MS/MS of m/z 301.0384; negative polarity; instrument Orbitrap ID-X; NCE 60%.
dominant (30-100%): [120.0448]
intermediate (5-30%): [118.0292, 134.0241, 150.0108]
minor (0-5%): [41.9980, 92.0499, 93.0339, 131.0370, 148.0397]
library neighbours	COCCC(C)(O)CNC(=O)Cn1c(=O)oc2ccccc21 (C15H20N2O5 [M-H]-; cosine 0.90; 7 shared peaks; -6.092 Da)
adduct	[M-H]-
formula	C15H11ClN2O3
smiles	O=C(Cn1c(=O)oc2ccccc21)Nc1ccc(Cl)cc1
name	N-(4-Chloro-phenyl)-2-(2-oxo-benzooxazol-3-yl)-acetamide
